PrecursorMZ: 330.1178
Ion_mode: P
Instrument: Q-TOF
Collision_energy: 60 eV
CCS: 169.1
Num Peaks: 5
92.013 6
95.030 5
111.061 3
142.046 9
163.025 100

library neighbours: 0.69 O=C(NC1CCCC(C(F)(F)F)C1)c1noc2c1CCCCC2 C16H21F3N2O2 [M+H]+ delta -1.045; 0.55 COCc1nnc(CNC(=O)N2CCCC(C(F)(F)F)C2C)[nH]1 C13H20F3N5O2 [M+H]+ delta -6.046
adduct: [M+H]+
neutral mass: 329.1100
formula: C13H14F3N5O2
fragments: 163.025 C6H3N4O2+
smiles: CC1CCC(C(F)(F)F)CN1C(=O)c1n[nH]c2c(=O)[nH]cnc12
